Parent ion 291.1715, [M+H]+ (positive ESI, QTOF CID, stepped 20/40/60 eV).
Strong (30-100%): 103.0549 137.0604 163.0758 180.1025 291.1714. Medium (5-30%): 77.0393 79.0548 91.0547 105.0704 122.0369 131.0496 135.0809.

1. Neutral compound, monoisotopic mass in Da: 290.1630
2. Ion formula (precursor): C16H23N2O3+
3. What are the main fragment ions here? 180.1025 C10H14NO2+; 163.0758 C10H11O2+; 137.0604 C8H9O2+
4. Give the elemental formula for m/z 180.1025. C10H14NO2+
5. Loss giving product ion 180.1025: C6H9NO
6. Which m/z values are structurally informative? 91.0547 = benzyl/tropylium, 77.0393 = phenyl
7. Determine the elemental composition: C16H22N2O3
8. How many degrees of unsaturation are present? 7
9. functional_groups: methoxy, urea, benzene ring
10. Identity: 3-cyclopentyl-1-(8-methoxy-3,4-dihydro-2H-1-benzopyran-3-yl)urea
11. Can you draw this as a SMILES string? COc1cccc2c1OCC(NC(=O)NC1CCCC1)C2
